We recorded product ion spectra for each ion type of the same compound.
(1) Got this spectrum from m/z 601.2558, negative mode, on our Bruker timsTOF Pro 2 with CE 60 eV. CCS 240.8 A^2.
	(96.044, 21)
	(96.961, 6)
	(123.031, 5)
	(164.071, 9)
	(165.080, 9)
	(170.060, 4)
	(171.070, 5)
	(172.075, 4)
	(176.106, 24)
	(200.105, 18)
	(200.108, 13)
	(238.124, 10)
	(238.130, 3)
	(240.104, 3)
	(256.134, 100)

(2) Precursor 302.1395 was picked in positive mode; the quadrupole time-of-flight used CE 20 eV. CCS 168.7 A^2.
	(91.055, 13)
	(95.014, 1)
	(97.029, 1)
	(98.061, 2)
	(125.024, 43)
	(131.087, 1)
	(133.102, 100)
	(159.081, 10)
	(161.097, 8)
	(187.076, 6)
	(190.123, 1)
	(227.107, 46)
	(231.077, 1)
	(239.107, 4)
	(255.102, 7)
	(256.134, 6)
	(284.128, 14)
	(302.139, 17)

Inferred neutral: 301.1315 from 601.2558 as [2M-H]-; 301.1322 from 302.1395 as [M+H]+
FORMULA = C17H19NO4
FRAGMENTS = from the [M+H]+ precursor, 284.128 C17H18NO3+; 227.107 C15H15O2+; 133.102 C10H13+; 125.024 C6H5O3+; 91.055 C7H7+
SMILES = CC(C)(Cc1ccccc1)C(=O)NCc1ccc(C(=O)O)o1
